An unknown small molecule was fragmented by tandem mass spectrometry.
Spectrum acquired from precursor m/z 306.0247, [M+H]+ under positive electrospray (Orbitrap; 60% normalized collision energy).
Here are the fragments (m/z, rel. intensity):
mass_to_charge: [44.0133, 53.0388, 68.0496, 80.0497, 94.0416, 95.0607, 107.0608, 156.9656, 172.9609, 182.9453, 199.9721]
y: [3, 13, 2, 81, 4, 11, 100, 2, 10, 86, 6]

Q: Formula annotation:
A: C13H12BrN3O
Q: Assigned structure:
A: O=C(c1ccc(Br)cc1)N1CCc2nc[nH]c2C1
